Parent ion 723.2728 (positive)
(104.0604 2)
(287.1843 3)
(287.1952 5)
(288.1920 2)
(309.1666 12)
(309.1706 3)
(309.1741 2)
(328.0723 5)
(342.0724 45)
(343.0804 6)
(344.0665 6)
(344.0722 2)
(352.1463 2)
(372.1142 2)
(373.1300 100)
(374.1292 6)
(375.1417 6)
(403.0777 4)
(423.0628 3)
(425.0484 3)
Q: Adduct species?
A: [2M+Na]+
Q: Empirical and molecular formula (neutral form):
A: C16H22N4O3S
Q: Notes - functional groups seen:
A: methoxy; sulfonamide; benzene ring; pyrrolidine
Q: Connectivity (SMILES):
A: COC1CN(S(=O)(=O)Cc2c(C)cccc2C)CC1c1c[nH]nn1
Q: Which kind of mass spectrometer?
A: Bruker timsTOF Pro 2
Q: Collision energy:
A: 40 eV
Q: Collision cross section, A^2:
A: 258.7
